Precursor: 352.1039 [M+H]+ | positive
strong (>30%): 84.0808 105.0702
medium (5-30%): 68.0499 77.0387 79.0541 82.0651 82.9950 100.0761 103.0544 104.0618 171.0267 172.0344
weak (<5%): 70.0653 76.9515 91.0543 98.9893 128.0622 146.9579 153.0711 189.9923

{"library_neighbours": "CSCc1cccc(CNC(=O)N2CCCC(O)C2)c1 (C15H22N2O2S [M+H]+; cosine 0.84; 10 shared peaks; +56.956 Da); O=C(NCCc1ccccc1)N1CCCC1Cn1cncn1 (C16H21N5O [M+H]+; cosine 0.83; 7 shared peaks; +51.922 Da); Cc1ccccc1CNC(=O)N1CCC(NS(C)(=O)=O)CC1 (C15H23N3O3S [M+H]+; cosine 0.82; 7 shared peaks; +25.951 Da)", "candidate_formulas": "C17H13N5O4 (-0.4 ppm), C17H21NO3S2 (+1.0 ppm), C11H18ClF4N3O3 (-1.9 ppm), C16H18ClN3O4 (-5.6 ppm), C17H18FNO4S (+7.3 ppm); 92 CHNOPSFCl formulas within 10 ppm", "formula": "C17H21NO3S2", "precursor_ion": "C17H22NO3S2+", "fragments": "105.0702 C8H9+, 104.0618 C8H8+, 103.0544 C8H7+, 100.0761 C5H10NO+, 84.0808 C5H10N+, 82.0651 C5H8N+, 79.0541 C6H7+, 77.0387 C6H5+", "diagnostic_ions": "91.0543 = benzyl/tropylium; 84.0808 = tetrahydropyridinium (piperidine type); 77.0387 = phenyl", "rdbe": "8", "smiles": "C1CN(S(=O)(=O)c2ccsc2)CCC1OCc1ccccc1C", "instrument": "Bruker timsTOF Pro 2", "collision_energy": "60 eV", "ccs": "176.6"}
